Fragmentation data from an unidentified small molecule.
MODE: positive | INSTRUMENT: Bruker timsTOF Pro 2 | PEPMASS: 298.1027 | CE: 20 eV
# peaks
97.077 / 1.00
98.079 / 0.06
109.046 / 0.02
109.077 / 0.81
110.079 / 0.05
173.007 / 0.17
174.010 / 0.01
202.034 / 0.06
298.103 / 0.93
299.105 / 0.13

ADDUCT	[M+H]+
FORMULA	C13H16FN3O2S
GROUPS	sulfonamide; benzene ring; pyrazole; aryl fluoride
SMILES	Cc1ccc(S(=O)(=O)NCc2c(C)n[nH]c2C)cc1F
